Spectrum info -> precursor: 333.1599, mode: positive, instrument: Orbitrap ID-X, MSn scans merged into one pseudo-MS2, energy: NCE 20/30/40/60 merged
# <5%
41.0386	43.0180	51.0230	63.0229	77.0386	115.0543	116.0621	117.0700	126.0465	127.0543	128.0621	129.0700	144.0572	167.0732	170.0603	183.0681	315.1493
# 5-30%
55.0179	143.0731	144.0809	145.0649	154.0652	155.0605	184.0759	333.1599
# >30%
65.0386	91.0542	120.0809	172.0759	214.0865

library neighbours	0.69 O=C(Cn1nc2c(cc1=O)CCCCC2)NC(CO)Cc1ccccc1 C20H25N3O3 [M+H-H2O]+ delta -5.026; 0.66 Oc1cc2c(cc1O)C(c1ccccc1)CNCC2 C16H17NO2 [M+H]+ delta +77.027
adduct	[M+H]+
formula	C21H20N2O2
precursor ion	C21H21N2O2+
fragments	214.0865 C13H12NO2+; 172.0759 C11H10NO+; 120.0809 C8H10N+; 91.0542 C7H7+; 55.0179 C3H3O+
smiles	CC(=O)Nc1cccc2ccc3c(c12)CN(Cc1ccccc1)CO3
